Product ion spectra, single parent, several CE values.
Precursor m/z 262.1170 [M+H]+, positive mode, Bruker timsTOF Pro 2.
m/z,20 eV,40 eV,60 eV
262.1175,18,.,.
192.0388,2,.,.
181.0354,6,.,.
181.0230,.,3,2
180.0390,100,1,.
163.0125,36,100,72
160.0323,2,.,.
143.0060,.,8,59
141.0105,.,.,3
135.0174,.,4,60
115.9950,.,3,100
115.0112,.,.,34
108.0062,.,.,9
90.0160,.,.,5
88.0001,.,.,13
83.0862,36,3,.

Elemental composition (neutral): C11H14F3N3O
Connectivity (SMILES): CC1(C)CCC1NC(=O)c1nc[nH]c1C(F)(F)F
